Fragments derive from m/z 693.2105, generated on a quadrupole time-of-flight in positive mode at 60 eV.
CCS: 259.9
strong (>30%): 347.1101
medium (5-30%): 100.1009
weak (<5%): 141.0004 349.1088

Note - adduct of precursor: [2M+H]+. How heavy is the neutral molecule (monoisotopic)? 346.1021. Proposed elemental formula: C14H22N2O4S2. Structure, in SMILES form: CN1CCN(S(=O)(=O)c2cc(C(=O)O)sc2C(C)(C)C)CC1.
